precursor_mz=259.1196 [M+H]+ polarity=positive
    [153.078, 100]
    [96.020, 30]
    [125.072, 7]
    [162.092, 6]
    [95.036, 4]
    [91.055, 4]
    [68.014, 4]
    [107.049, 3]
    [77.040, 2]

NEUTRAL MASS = 258.1117
FORMULA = C13H14N4O2
PRECURSOR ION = C13H15N4O2+
FRAGMENTS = 162.092 C10H12NO+; 153.078 C6H9N4O+; 96.020 C3H2N3O+; 95.036 C3H3N4+; 91.055 C7H7+
SMILES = CC1COc2ccccc2CN1C(=O)c1c[nH]nn1
INSTRUMENT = Bruker timsTOF Pro 2
COLLISION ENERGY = 20/40/60 eV combined
CCS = 156.2
